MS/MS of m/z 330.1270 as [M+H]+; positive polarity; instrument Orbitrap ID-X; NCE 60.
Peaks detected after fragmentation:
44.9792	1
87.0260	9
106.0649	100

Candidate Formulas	C17H19N3O2S (-0.2 ppm), C11H22Cl2FN5O (+3.6 ppm), C12H14F3N7O (-4.5 ppm), C18H20NO3P (+5.0 ppm); 26 CHNOPSFCl formulas within 5 ppm
Formula	C17H19N3O2S
Smiles	O=C(NCCc1ccncc1)c1ccc(OC2CCSC2)nc1
